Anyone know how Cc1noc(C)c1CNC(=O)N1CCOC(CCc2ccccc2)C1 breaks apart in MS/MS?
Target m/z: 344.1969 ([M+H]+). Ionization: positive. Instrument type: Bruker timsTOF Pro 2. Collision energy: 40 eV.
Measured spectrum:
131.0863;100 [C10H11+]
153.0666;26 [C7H9N2O2+]
98.0608;17 [C5H8NO+]
91.0549;15 [C7H7+]
110.0610;15 [C6H8NO+]
192.1389;13 [C12H18NO+]
68.0499;8 [C4H6N+]
Collision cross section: 172.6
